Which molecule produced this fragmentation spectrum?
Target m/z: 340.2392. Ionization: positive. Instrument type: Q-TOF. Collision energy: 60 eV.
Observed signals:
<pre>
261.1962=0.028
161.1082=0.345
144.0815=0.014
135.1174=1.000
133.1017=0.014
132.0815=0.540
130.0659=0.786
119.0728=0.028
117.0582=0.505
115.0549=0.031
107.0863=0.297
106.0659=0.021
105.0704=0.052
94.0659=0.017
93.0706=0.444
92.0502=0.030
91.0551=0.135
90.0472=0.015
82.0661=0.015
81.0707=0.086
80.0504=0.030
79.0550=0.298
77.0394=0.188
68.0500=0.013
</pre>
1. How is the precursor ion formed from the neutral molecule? [M+H]+
2. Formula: C21H29N3O
3. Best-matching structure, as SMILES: O=C(CN1CCCC1c1cccnc1)NC1C2CC3CC(C2)CC1C3
